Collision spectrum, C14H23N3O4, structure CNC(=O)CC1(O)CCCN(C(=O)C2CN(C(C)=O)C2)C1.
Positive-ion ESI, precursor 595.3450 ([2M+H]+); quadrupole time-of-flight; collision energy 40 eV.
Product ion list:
DOMINANT (>30%) | 298.1745 [C14H24N3O4+] / 185.1292 [C9H17N2O2+] / 155.1200
INTERMEDIATE (5-30%) | 280.1671 [C14H22N3O3+] / 167.1190 [C9H15N2O+]
